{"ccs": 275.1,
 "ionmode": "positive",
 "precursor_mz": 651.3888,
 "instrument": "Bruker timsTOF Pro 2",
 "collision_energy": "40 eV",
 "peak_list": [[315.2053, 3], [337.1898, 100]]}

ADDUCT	[2M+Na]+
FORMULA	C19H26N2O2
RDBE	8
